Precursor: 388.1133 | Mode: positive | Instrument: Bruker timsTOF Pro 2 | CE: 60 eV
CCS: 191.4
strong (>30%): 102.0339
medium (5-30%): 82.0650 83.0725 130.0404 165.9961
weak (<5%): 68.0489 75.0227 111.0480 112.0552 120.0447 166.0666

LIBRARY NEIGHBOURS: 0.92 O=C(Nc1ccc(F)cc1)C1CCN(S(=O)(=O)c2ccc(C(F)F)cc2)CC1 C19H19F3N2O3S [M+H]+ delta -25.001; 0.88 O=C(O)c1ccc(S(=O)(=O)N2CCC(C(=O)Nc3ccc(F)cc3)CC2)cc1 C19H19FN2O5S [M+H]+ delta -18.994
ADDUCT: [M+H]+
FORMULA: C19H18FN3O3S
FRAGMENTS: 165.9961 C7H4NO2S+, 102.0339 C7H4N+, 83.0725 C5H9N+, 82.0650 C5H8N+, 75.0227 C6H3+
SMILES: N#Cc1ccc(S(=O)(=O)N2CCC(C(=O)Nc3ccc(F)cc3)CC2)cc1
